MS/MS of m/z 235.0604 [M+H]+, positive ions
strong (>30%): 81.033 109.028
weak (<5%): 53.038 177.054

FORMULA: C12H10O5
FRAGMENTS: 109.028 C6H5O2+; 81.033 C5H5O+
CLASS: Organic oxygen compounds > Organooxygen compounds
NAME: Cirsiumaldehyde
SMILES: O=Cc1ccc(COCc2ccc(C=O)o2)o1
INSTRUMENT: Orbitrap ID-X
COLLISION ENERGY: NCE 20%
